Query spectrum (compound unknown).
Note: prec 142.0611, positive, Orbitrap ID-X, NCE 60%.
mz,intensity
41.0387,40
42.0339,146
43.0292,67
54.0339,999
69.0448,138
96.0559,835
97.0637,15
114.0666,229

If [M+H]+ is correct, the neutral compound is 142.0611 - 1.0073 = 141.0538 Da.
Formula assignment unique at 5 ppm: C5H7N3O2 (err 0.0 ppm, RDBE 4).
Sub-formulas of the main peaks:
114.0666 C4H8N3O+, loss of carbon monoxide (CO)
96.0559 C4H6N3+, loss of formic acid (or H2O + CO) (CH2O2)
This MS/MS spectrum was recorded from Cn1ncnc1CC(=O)O, which has the formula C5H7N3O2.
